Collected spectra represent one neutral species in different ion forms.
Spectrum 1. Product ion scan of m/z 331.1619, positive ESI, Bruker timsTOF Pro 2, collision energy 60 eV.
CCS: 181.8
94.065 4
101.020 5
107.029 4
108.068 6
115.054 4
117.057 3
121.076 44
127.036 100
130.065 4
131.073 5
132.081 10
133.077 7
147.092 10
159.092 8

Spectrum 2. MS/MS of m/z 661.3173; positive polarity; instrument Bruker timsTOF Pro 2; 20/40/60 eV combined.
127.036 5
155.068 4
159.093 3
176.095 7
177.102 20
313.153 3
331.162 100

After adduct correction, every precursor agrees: 330.1546 from 331.1619 as [M+H]+; 330.1550 from 661.3173 as [2M+H]+.
formula: C19H20F2N2O
fragments: from the [M+H]+ precursor, 132.081 C9H10N+, 131.073 C9H9N+, 127.036 C7H5F2+, 121.076 C7H9N2+, 108.068 C6H8N2+
smiles: CCC(Nc1ccc2c(c1)CCCC(=O)N2)c1cc(F)ccc1F
